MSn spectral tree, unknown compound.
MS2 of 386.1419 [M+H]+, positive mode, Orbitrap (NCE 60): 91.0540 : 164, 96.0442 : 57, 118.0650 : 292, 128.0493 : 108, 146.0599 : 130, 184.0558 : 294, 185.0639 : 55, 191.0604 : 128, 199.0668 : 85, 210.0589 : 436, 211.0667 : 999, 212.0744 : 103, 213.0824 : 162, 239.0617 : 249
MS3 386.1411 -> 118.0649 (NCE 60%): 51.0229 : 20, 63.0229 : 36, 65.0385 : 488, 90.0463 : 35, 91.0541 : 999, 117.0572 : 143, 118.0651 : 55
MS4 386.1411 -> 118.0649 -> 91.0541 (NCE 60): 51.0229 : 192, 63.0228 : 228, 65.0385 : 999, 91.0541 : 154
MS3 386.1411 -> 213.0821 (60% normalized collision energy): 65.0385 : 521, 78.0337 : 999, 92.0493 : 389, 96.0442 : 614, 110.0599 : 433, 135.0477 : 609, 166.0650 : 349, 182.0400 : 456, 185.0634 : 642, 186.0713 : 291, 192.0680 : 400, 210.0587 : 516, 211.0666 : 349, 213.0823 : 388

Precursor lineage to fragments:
C22H17FN5O+ -(C14H9FN4O)-> C8H8N+ -(CHN)-> C7H7+
{"formula": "C22H16FN5O", "smiles": "O=C(c1nnn(-c2ccccc2F)c1-c1ccccn1)N1CCc2ccccc21"}
